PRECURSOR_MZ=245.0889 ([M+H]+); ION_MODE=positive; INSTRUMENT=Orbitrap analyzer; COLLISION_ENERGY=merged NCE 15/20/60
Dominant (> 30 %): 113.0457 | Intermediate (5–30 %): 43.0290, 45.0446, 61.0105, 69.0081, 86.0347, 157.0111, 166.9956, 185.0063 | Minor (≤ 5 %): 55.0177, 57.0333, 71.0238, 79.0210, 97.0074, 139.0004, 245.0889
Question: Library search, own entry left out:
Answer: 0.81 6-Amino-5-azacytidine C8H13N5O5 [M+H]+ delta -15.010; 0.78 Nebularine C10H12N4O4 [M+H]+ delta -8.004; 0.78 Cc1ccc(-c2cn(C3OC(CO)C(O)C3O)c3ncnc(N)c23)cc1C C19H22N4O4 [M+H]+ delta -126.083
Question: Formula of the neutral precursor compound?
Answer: C8H12N4O5
Question: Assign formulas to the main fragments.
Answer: 113.0457 C3H5N4O+
Question: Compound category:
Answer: Organic oxygen compounds > Organooxygen compounds > Carbohydrates and carbohydrate conjugates
Question: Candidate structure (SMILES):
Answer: Nc1ncn(C2OC(CO)C(O)C2O)c(=O)n1
Question: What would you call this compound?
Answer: 5-azacytidine
Question: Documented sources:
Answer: Streptomyces sparsogenes
